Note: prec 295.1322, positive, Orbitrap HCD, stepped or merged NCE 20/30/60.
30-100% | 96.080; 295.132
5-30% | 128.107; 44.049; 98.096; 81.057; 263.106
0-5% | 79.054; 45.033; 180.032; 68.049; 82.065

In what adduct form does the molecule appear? [M+H]+
Candidate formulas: C11H22N2O5S (-0.1 ppm), C7H18F4N6S (-0.2 ppm), C14H19ClN4O (+0.6 ppm), C12H24ClN2O2P (-5.0 ppm); 16 CHNOPSFCl formulas within 5 ppm
Write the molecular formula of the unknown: C14H19ClN4O
Translate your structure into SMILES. C(OC)C1(CNc2nc(C)c(C#N)cc2Cl)CCCN1
